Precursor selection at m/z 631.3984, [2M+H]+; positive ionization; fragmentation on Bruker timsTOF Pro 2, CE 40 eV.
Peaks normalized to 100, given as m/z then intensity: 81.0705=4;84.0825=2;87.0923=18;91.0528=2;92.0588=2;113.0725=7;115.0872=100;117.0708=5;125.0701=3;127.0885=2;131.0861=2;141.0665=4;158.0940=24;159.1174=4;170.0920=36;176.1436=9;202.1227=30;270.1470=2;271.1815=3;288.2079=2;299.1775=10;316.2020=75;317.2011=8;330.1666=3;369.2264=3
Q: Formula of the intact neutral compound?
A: C18H25N3O2
Q: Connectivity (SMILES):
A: O=C1CN(C(=O)NCCC2CC2Cc2ccccc2)CCCN1
